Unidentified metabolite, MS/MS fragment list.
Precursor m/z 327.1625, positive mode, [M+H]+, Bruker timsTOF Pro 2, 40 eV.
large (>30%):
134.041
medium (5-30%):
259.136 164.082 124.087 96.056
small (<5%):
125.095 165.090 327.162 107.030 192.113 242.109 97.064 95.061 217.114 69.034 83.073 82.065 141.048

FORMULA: C18H19FN4O
SMILES: N#Cc1cc(F)ccc1CN1CCCC(c2noc(C3CC3)n2)C1
